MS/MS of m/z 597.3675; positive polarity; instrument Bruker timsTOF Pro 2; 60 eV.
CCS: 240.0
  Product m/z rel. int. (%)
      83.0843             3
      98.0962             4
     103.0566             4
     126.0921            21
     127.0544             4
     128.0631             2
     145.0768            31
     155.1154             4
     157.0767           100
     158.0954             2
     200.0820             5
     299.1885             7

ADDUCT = [2M+H]+
NEUTRAL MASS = 298.1794
PRECURSOR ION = C34H45N8O2+
FRAGMENTS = 299.1885 C17H23N4O+; 200.0820 C11H10N3O+; 157.0767 C10H9N2+; 145.0768 C9H9N2+; 126.0921 C7H12NO+
FORMULA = C17H22N4O
RDBE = 9
GROUPS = urea, benzene ring, pyrrolidine, pyrazole
SMILES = CCC1CCN(C(=O)NCc2ccc(-n3cccn3)cc2)C1
